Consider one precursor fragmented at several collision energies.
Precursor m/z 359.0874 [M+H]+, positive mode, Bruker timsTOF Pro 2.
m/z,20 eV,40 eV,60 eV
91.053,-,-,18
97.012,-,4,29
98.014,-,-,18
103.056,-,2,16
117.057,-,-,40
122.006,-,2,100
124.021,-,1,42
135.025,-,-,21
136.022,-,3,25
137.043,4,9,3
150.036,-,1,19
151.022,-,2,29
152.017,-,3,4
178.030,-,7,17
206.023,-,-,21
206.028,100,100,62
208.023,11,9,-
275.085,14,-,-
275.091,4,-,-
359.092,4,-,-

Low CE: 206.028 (C10H8NO2S+) most intense. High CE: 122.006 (C6H4NS+) most intense.
fragments	275.085 C14H15N2O2S+; 208.023 C13H6NS+; 206.028 C10H8NO2S+; 151.022 C8H7OS+; 150.036 C8H8NS+; 136.022 C7H6NS+; 135.025 C8H7S+; 124.021 C6H6NS+
formula	C18H18N2O2S2
smiles	O=C1CCSc2ccc(C(=O)N3CCCC3c3cccs3)cc2N1
